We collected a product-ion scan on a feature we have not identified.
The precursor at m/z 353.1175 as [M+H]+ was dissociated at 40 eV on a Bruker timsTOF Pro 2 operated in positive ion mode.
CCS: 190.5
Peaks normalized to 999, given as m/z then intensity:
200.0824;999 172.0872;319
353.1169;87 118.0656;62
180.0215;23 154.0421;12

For [M+H]+ the neutral molecule weighs 353.1175 - 1.0073 = 352.1102.
101 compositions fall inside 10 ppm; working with C19H17ClN4O (+3.2 ppm; RDBE 13).
Fragment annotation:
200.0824 C11H10N3O+, loss of C8H8ClN
172.0872 C10H10N3+, loss of C9H8ClNO
118.0656 C8H8N+, loss of C11H10ClN3O
Matched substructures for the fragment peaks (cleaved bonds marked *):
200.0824 *C(=O)Cc1nnc(-c2ccccc2)n1C
172.0872 *Cc1nnc(-c2ccccc2)n1C
118.0656 *c1ccc2c(c1)N(*)CC2
Output: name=1-(6-chloro-2,3-dihydro-1H-indol-1-yl)-2-(4-methyl-5-phenyl-4H-1,2,4-triazol-3-yl)ethan-1-one; formula=C19H17ClN4O; smiles=Cn1c(CC(=O)N2CCc3ccc(Cl)cc32)nnc1-c1ccccc1
